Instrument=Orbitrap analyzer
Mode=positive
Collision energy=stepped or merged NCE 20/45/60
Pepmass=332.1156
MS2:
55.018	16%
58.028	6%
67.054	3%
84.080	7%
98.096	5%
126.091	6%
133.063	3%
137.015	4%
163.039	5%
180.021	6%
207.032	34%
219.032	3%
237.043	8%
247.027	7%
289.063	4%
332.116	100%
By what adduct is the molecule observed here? [M+H]+. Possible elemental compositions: C14H22Cl2F3N (+0.6 ppm), C17H18ClN3O2 (-1.3 ppm), C11H18F4N3O2P (+3.2 ppm), C10H15ClFN9O (+3.4 ppm); 27 CHNOPSFCl formulas within 5 ppm. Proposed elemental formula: C17H18ClN3O2. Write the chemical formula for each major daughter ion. 207.032 C10H8ClN2O+; 84.080 C5H10N+; 55.018 C3H3O+. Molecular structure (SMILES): c1cc(Cl)ccc1-c1cc(=O)n(CC(=O)NC2CCCC2)cn1.
